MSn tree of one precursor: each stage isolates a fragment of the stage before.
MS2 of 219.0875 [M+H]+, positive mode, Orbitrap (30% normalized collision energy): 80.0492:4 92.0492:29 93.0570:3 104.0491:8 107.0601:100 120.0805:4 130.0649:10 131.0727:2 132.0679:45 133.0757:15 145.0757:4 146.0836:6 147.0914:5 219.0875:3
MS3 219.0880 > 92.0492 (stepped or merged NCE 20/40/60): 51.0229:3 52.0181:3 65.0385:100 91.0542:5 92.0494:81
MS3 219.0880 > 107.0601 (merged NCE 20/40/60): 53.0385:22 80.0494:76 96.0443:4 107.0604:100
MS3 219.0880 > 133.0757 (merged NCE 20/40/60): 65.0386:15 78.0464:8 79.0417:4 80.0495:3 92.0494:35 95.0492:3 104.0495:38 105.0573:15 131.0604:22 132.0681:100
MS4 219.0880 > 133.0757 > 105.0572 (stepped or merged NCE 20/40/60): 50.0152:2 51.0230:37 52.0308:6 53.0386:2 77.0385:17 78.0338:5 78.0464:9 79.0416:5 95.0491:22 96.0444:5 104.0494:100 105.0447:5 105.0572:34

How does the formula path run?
C10H11N4O2+ -(C4H5N3O2)-> C6H6N+
Which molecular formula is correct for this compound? C10H10N4O2
SMILES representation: Cc1c(C(=O)O)nnn1Cc1ccncc1
